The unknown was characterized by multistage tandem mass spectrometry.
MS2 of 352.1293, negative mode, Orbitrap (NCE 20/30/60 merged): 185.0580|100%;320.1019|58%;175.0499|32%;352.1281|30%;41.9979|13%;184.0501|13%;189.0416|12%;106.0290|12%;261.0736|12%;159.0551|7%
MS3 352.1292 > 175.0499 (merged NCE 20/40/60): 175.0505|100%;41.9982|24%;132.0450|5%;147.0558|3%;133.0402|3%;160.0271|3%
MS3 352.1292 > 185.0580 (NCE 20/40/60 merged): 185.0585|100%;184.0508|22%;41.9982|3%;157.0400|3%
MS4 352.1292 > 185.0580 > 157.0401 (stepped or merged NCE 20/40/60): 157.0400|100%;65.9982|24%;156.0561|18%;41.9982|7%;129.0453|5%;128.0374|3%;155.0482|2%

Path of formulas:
C19H18N3O4- -(C10H11NO2)-> C9H7N2O2-
What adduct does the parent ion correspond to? [M-H]-
Which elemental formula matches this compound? C19H19N3O4
Which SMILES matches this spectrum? COC(=O)C(Cc1ccccc1)NC(=O)c1cc(C)nc2onc(C)c12
